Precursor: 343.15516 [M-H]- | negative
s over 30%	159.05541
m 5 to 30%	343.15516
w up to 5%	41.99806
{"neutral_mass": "344.1637", "formula": "C21H20N4O", "smiles": "Cn1nccc1-c1ccc(CCNC(=O)c2cc3ccccc3[nH]2)cc1", "name": "N-{2-[4-(1-methyl-1H-pyrazol-5-yl)phenyl]ethyl}-1H-indole-2-carboxamide", "instrument": "Orbitrap ID-X", "collision_energy": "NCE 20"}
